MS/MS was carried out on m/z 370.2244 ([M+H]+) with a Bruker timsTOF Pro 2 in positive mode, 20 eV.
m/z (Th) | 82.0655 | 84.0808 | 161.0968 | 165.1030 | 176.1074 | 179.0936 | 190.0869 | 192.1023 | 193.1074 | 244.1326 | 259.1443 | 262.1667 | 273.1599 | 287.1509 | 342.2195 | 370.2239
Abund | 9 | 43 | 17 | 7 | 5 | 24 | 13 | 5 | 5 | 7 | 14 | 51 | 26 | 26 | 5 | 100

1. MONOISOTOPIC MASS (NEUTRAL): 369.2165
2. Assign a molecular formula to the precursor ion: C20H28N5O2+
3. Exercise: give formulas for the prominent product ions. 287.1509 C15H19N4O2+, 262.1667 C13H20N5O+, 190.0869 C11H12NO2+, 179.0936 C8H11N4O+, 176.1074 C11H14NO+, 161.0968 C11H13O+, 84.0808 C5H10N+, 82.0655 C5H8N+
4. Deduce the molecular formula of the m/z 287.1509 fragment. C15H19N4O2+
5. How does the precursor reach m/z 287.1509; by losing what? C5H9N
6. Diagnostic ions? 84.0808 = tetrahydropyridinium (piperidine type)
7. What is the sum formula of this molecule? C20H27N5O2
8. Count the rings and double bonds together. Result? 10
9. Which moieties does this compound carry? amide; methoxy; secondary amine; benzene ring; piperidine; pyrrolidine
10. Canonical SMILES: COc1ccccc1C1CCCN1C(=O)c1nnn(C2CCNCC2)c1C
